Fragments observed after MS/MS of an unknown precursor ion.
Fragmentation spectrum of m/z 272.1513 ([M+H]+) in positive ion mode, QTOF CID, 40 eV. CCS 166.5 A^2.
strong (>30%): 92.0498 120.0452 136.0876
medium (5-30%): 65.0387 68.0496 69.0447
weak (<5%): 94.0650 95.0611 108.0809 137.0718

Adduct [M+H]+ -> M = 272.1513 - 1.0073 = 271.1440 Da
A 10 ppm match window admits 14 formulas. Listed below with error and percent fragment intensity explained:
C11H18FN5O2 -1.6 ppm, 100%
C14H17N5O +2.6 ppm, 100%
C12H22N3O2P -3.5 ppm, 100%
C11H21N5OS -9.8 ppm, 100%
Result: C14H17N5O (+2.6 ppm, RDBE 9). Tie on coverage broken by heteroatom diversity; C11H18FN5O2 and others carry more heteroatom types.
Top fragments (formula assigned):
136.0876 C7H10N3+, loss of C7H8N2O
120.0452 C7H6NO+, loss of C7H12N4
92.0498 C6H6N+, loss of C8H12N4O
68.0496 C4H6N+, loss of C10H12N4O
Pretty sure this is n1c(C)nc2n1CCCC2NC(=O)c1cncc(C)c1 - formula checks out as C14H17N5O.
